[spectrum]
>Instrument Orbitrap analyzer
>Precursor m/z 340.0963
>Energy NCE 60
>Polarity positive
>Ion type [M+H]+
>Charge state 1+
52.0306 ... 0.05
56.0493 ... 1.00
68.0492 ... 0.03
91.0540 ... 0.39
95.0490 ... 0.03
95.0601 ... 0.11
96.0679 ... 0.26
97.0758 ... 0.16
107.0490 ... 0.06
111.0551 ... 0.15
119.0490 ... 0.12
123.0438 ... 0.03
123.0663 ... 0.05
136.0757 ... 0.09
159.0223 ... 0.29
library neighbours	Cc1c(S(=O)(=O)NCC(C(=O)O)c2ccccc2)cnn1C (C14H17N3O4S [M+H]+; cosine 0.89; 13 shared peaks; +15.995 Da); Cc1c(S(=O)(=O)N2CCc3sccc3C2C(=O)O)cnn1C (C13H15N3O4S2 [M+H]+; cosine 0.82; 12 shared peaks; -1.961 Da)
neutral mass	339.0889
formula	C14H17N3O5S
smiles	Cc1c(S(=O)(=O)NC(Cc2ccc(O)cc2)C(=O)O)cnn1C
